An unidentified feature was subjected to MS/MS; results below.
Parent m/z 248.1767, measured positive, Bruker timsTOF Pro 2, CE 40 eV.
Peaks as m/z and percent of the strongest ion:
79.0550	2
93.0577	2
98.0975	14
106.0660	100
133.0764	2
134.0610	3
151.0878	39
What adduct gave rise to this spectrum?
[M+H]+
Formula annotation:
C14H21N3O
Structural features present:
amide, secondary amine, pyridine, piperidine
Structure, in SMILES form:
CC1(NC(=O)CCc2ccncc2)CCNCC1
